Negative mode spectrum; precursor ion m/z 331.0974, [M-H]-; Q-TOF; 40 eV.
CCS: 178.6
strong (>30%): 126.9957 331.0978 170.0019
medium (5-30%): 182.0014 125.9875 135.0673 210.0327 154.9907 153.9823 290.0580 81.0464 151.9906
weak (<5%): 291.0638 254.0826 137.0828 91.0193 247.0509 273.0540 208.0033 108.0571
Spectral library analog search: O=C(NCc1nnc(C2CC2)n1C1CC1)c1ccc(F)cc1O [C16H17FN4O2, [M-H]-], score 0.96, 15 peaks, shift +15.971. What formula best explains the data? C16H17ClN4O2. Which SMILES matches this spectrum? O=C(NCc1nnc(C2CC2)n1C1CC1)c1cc(Cl)ccc1O.
